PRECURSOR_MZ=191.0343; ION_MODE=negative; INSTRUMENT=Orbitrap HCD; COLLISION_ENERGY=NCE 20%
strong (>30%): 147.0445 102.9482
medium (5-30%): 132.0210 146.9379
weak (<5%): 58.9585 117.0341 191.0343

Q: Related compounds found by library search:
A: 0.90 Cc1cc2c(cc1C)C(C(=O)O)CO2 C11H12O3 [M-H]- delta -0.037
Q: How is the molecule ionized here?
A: [M-H]-
Q: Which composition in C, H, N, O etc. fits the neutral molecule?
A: C10H8O4
Q: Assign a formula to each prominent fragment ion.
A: 147.0445 C9H7O2-; 132.0210 C8H4O2-; 117.0341 C8H5O-
Q: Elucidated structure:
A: COc1cccc2cc(C(=O)O)oc12
